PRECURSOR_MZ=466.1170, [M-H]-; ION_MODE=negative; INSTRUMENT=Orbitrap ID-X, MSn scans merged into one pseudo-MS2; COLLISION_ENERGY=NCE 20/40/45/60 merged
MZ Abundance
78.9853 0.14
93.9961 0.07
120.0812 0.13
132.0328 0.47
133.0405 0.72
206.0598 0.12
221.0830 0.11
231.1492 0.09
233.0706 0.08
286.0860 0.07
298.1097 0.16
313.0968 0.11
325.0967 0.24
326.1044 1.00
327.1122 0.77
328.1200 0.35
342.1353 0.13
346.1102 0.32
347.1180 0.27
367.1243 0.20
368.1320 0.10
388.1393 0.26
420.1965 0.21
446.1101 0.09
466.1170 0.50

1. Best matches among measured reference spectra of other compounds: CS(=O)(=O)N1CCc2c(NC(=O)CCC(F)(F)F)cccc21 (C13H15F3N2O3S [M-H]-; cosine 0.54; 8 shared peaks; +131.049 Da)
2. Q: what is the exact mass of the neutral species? 467.1239
3. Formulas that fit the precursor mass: C20H20F3N5O3S (+0.8 ppm), C12H24F3N7O5S2 (+2.2 ppm), C12H24F2N5O10P (+3.0 ppm), C15H30ClNO11S (+3.1 ppm), C11H25F3N9O2PS2 (-4.2 ppm); 151 CHNOPSFCl formulas within 5 ppm
4. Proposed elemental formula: C20H20F3N5O3S
5. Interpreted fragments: 388.1393 C19H17F3N5O-, 367.1243 C19H19N4O2S-, 346.1102 C19H13FN5O-, 298.1097 C18H12N5-, 78.9853 CH3O2S-
6. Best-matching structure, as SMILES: CN(c1cccc(CNc2nc(Nc3ccc(O)cc3)ncc2C(F)(F)F)c1)S(C)(=O)=O
